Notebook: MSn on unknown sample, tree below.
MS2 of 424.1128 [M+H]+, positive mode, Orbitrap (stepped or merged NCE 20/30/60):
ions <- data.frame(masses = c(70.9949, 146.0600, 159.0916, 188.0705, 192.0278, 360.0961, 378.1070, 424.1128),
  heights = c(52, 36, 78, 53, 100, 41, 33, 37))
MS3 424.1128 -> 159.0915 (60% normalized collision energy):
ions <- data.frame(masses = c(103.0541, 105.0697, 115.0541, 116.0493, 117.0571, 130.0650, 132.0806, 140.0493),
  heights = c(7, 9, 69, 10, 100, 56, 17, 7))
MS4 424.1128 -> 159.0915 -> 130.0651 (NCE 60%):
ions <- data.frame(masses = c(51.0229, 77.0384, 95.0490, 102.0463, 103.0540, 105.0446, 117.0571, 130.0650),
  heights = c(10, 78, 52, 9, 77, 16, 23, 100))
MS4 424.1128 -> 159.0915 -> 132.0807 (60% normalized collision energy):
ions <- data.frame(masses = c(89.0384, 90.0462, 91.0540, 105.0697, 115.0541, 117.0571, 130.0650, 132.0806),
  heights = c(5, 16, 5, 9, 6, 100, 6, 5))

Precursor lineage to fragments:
C22H19FN3O3S+ -(C12H8FNO3S)-> C10H11N2+ -(CH3N)-> C9H8N+
C22H19FN3O3S+ -(C12H8FNO3S)-> C10H11N2+ -(CHN)-> C9H10N+
Q: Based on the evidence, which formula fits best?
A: C22H18FN3O3S
Q: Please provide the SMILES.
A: O=C(Cc1csc(-c2ccc(F)cc2)n1)NC(Cc1c[nH]c2ccccc12)C(=O)O
